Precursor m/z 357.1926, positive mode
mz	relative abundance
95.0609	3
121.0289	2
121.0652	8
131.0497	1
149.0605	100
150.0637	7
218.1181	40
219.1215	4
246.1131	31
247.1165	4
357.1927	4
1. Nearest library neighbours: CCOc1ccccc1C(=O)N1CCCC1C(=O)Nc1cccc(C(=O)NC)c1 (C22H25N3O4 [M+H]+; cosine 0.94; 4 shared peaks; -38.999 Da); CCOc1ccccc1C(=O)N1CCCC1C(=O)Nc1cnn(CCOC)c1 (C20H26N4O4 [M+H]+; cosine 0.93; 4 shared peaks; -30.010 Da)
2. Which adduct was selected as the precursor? [M+H]+
3. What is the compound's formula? C19H24N4O3
4. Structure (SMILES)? CCOc1ccccc1C(=O)N1CCCC1C(=O)NCc1ccnn1C
5. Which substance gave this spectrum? 1-(2-ethoxybenzoyl)-N-[(1-methyl-1H-pyrazol-5-yl)methyl]pyrrolidine-2-carboxamide
6. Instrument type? Bruker timsTOF Pro 2
7. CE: 20 eV
8. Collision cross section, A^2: 180.5
